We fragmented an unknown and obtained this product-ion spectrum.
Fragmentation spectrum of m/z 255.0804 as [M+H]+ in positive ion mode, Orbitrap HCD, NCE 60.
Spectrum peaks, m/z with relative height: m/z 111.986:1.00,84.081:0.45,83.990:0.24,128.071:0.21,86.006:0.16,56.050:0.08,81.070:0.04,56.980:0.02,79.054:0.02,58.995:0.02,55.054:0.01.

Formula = C11H14N2O3S
Smiles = O=C(O)CC1CCCCN1C(=O)c1cncs1
